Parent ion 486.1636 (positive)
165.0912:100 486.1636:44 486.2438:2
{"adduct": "[M+H]+", "candidate_formulas": "C25H22F3N3O4 (+0.2 ppm), C13H30Cl2FN7O7 (-0.9 ppm), C21H24N7O5P (-2.7 ppm), C28H21F6N (-3.1 ppm), C16H30ClFN7O3PS (+4.6 ppm); 164 CHNOPSFCl formulas within 5 ppm", "formula": "C25H22F3N3O4", "rdbe": "15", "smiles": "COc1ccc(CCn2c(=O)c3ncccc3n(Cc3cccc(C(F)(F)F)c3)c2=O)cc1OC", "instrument": "Orbitrap ID-X", "collision_energy": "NCE 20%"}
